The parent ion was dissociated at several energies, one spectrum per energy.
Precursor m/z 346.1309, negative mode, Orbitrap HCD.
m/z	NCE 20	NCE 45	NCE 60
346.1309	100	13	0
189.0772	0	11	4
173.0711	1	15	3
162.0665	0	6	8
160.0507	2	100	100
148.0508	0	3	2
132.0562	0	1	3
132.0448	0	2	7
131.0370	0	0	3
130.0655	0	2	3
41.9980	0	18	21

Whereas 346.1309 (C19H16N5O2-) is the most intense fragment under gentle conditions, 160.0507 (C8H6N3O-) prevails under harsh ones.
ADDUCT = [M-H]-
FRAGMENTS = 189.0772 C9H9N4O-, 173.0711 C10H9N2O-, 160.0507 C8H6N3O-, 41.9980 CNO-
FORMULA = C19H17N5O2
SMILES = O=C(Cc1c[nH]c2ccccc12)N1CCc2nc3cc[nH]n3c(=O)c2C1
